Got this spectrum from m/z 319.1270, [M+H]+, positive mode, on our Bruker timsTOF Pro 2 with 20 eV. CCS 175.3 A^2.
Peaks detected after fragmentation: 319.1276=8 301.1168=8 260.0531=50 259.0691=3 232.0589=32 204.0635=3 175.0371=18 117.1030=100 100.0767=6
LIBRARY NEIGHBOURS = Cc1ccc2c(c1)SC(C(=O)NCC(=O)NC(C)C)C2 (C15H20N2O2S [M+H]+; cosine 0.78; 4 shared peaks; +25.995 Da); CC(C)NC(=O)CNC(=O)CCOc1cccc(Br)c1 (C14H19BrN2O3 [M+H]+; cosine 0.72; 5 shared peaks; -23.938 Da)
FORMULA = C14H17F3N2O3
RDBE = 6
SMILES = CC(C)NC(=O)CNC(=O)Cc1ccc(OC(F)(F)F)cc1
NAME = N-(propan-2-yl)-2-{2-[4-(trifluoromethoxy)phenyl]acetamido}acetamide
